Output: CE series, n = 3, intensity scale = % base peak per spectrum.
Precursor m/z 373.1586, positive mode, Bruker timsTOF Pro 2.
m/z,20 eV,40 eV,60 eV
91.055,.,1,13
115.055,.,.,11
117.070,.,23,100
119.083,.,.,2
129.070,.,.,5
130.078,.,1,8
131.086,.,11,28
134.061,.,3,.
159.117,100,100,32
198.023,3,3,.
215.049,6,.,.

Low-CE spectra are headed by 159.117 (C12H15+); high-CE spectra are headed by 117.070 (C9H9+).
Precursor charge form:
[M+H]+
Give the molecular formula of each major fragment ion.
159.117 C12H15+, 131.086 C10H11+, 117.070 C9H9+, 115.055 C9H7+, 91.055 C7H7+
Which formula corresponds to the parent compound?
C20H24N2O3S
Can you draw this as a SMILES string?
Cc1ccc(S(N)(=O)=O)cc1C(=O)NC(C)c1ccc2c(c1)CCCC2
